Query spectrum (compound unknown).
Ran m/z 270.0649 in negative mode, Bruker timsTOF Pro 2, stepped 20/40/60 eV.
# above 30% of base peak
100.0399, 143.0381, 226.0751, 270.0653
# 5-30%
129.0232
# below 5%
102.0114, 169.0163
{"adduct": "[M-H]-", "formula": "C11H14ClN3O3", "smiles": "Cc1nn(CC(=O)NC2(C(=O)O)CC2)c(C)c1Cl"}
